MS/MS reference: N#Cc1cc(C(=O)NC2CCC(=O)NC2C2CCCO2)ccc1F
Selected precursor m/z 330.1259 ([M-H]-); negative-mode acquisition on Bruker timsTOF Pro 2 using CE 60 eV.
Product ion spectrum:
74.004 44
100.020 100 C7H2N-
120.025 39 C7H3FN-
Ion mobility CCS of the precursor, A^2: 179.6
